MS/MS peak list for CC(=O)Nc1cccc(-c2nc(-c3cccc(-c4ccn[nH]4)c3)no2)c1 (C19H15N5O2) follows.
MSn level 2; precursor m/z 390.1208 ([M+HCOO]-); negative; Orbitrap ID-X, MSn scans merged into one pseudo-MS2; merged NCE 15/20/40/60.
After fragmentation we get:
44.998 0.06 | 140.050 0.03 | 159.056 0.09 | 168.056 0.13 | 183.067 0.10 |
273.090 0.08 | 274.098 0.06 | 301.097 0.03 | 301.109 0.07 | 302.104 0.41 "C17H12N5O-" |
316.109 0.03 | 344.115 1.00 "C19H14N5O2-"
